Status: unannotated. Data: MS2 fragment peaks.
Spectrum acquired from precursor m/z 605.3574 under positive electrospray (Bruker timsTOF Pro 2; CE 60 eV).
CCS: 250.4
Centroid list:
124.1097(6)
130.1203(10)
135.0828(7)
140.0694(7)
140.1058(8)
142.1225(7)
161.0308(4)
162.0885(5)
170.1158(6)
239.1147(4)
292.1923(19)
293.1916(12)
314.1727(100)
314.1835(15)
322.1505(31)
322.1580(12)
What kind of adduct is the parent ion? [2M+H]+
From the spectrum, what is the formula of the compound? C16H22N4O2
What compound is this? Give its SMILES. CCC(Cc1ccc(C)cc1)NC(=O)NCc1noc(C)n1
